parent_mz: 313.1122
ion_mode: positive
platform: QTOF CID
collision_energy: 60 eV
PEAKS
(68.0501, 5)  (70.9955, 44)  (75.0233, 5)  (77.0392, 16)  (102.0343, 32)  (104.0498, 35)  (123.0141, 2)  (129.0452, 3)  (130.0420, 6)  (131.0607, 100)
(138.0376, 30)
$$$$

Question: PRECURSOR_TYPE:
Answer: [M+H]+
Question: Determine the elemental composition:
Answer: C16H16N4OS
Question: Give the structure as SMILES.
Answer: N#Cc1ccc(NCC(=O)NCc2csc(C3CC3)n2)cc1
